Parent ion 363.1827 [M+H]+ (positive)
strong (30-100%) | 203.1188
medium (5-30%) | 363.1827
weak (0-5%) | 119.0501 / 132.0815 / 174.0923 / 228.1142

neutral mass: 362.1743
candidate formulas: C17H31Cl2F3 (-0.2 ppm), C13H26F4N4OS (-2.5 ppm), C21H22N4O2 (+3.2 ppm), C26H22N2 (-7.9 ppm); 64 CHNOPSFCl formulas within 10 ppm
formula: C21H22N4O2
fragments: 228.1142 C13H14N3O+, 203.1188 C12H15N2O+, 174.0923 C11H12NO+
smiles: CC(=O)Nc1cccc2c1CCN(Cc1noc(-c3ccccc3C)n1)C2
name: N-(2-{[5-(2-methylphenyl)-1,2,4-oxadiazol-3-yl]methyl}-1,2,3,4-tetrahydroisoquinolin-5-yl)acetamide
instrument: Bruker timsTOF Pro 2
collision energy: 20 eV
ccs: 193.2
